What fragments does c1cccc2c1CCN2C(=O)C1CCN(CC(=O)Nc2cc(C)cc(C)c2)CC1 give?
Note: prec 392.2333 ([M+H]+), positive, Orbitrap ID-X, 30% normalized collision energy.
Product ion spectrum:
Large, over 30%: 243.1492 [C15H19N2O+] 273.1599 [C16H21N2O2+] | Medium, 5 to 30%: 96.0807 [C6H10N+] 124.0757 [C7H10NO+] 126.0913 [C7H12NO+] 245.1649 [C15H21N2O+] 392.2336 [C24H30N3O2+]
